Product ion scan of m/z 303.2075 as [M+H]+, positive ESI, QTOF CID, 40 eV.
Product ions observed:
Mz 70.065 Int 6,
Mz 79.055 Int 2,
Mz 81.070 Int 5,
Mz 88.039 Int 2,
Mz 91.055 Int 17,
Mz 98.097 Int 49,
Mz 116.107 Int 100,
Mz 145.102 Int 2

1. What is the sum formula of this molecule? C18H26N2O2
2. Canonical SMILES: O=C(NC1CCC(c2ccccc2)C1)N1CCCC(CO)C1
3. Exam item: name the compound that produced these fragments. (3R)-3-(hydroxymethyl)-N-[(1RS,3SR)-3-phenylcyclopentyl]piperidine-1-carboxamide
